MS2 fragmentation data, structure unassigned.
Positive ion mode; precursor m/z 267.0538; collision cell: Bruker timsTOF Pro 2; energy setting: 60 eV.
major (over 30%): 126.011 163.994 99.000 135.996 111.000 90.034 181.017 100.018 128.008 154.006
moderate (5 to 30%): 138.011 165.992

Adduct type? [M+H]+
Molecular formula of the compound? C12H11ClN2O3
Predicted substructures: ester, methoxy, benzene ring, pyrimidine, aryl chloride
Any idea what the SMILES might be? COC(=O)CCn1cnc2ccc(Cl)cc2c1=O
